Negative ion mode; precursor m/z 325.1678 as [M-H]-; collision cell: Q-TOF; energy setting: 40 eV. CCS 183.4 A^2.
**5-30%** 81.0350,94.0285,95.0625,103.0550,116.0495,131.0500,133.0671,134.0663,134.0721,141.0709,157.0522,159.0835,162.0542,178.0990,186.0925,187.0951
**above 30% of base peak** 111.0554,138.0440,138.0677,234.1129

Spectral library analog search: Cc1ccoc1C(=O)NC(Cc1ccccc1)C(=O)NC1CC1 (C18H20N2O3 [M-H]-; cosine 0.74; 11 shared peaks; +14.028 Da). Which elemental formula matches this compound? C18H22N4O2. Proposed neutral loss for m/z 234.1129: C7H7. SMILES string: C(Cc1ccccc1)(NC(=O)c1cc(C)nn1C)C(=O)NC1CC1. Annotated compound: N-cyclopropyl-2-[(1,3-dimethyl-1H-pyrazol-5-yl)formamido]-3-phenylpropanamide.
